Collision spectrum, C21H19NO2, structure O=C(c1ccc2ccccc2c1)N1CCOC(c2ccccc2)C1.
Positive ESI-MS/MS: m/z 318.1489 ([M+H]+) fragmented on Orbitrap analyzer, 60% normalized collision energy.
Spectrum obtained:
intense [above 30% of base peak]: 155.0488 / 145.0646
moderate [5-30%]: 153.0697 / 127.0541
faint [below 5%]: 103.0539 / 105.0332
